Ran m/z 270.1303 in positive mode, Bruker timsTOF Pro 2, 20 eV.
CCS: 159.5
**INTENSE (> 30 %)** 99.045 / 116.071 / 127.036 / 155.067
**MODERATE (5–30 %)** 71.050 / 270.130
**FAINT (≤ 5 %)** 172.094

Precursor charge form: [M+H]+
Fragment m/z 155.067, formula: C9H9F2+
Molecular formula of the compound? C14H17F2NO2
Identify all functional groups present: amide, benzene ring, aryl fluoride
Any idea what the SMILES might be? CCC(NC(=O)C1CCOC1)c1cc(F)ccc1F
Known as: N-[1-(2,5-difluorophenyl)propyl]oxolane-3-carboxamide
